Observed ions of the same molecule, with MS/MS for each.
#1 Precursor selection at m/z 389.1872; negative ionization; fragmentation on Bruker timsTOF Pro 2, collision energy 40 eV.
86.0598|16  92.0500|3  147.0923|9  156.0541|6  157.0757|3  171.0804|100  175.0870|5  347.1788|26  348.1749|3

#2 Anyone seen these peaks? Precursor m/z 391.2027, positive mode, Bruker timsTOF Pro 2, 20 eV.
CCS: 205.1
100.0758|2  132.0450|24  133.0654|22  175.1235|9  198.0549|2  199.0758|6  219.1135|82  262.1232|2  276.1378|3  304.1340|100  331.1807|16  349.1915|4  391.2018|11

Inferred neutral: 390.1945 from 389.1872 as [M-H]-; 390.1954 from 391.2027 as [M+H]+
{"formula": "C24H26N2O3", "fragments": "from the [M-H]- precursor, 347.1788 C22H23N2O2-; 175.0870 C10H11N2O-; 171.0804 C12H11O-; 147.0923 C9H11N2-; 86.0598 C4H8NO-", "name": "N-{2-[(N-ethylacetamido)methyl]phenyl}-5-(4-ethylphenyl)furan-2-carboxamide", "smiles": "N(CC)(Cc1ccccc1NC(=O)c1ccc(-c2ccc(CC)cc2)o1)C(C)=O"}
